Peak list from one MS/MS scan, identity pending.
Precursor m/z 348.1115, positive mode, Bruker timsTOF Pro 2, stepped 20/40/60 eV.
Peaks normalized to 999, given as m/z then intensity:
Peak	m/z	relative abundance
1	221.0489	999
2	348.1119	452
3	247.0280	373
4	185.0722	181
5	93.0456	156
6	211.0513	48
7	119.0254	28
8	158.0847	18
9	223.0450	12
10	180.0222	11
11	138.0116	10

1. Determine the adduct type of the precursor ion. [M+H]+
2. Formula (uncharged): C17H18ClN3O3
3. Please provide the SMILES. O=C(Nc1ccnc(Oc2ccccc2Cl)c1)NC1CC(CO)C1
4. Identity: 1-[2-(2-chlorophenoxy)pyridin-4-yl]-3-[(1r,3r)-3-(hydroxymethyl)cyclobutyl]urea
